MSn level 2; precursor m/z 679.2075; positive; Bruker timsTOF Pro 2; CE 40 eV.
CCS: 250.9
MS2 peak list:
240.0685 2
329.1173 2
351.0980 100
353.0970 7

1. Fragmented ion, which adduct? [2M+Na]+
2. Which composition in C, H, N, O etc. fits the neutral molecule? C14H20N2O5S
3. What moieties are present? ester, amide, methoxy, sulfonamide, benzene ring
4. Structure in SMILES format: CCN(CC)S(=O)(=O)c1ccc(C(=O)NCC(=O)OC)cc1
5. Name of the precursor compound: methyl 2-{[4-(diethylsulfamoyl)phenyl]formamido}acetate
